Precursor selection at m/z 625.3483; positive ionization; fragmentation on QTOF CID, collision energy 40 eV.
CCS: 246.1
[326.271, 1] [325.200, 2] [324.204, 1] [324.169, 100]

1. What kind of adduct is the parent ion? [2M+Na]+
2. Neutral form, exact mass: 301.1790
3. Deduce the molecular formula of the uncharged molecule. C17H23N3O2
4. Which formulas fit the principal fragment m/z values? 324.169 C17H23N3NaO2+
